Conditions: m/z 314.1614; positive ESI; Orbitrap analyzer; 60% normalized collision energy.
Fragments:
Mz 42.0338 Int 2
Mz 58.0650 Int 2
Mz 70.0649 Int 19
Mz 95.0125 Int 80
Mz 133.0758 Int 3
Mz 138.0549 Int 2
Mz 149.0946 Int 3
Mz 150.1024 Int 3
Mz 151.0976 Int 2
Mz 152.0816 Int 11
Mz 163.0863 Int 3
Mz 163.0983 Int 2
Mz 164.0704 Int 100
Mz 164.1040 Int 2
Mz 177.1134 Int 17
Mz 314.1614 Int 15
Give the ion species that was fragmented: [M+H]+. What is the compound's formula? C16H19N5O2. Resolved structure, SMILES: CC1CN=C2C=C(N3CCN(C(=O)c4ccco4)CC3)N=CN21. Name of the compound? 1-(FURAN-2-CARBONYL)-4-{3-METHYL-2H,3H-IMIDAZO[1,2-C]PYRIMIDIN-7-YL}PIPERAZINE.
